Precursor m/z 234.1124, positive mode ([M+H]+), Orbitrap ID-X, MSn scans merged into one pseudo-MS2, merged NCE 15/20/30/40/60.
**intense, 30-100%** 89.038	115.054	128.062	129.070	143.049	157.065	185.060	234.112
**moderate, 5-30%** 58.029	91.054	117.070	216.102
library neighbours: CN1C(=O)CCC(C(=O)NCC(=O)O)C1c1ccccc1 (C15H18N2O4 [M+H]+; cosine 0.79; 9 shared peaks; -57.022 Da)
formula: C13H15NO3
fragments: 216.102 C13H14NO2+, 185.060 C12H9O2+, 157.065 C11H9O+, 143.049 C10H7O+, 129.070 C10H9+, 128.062 C10H8+, 115.054 C9H7+, 89.038 C7H5+
neutral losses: H2O (water) to 216.102
smiles: CN1C(=O)CCC(C(=O)O)C1c1ccccc1
